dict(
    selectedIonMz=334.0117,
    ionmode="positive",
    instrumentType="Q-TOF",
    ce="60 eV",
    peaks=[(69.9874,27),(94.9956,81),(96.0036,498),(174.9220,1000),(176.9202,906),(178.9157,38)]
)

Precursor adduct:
[M+H]+
Write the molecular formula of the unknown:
C12H16BrNO3S
SMILES:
COC(=O)CC1CN(Cc2sccc2Br)CCO1
